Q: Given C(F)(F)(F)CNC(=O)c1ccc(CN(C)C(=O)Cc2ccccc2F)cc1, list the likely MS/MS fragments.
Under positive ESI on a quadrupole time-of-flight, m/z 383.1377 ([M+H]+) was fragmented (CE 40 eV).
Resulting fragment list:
TALL: 188.069; 216.064 | MEDIUM: 109.045 | SHORT: 107.049; 118.041; 150.072; 168.062
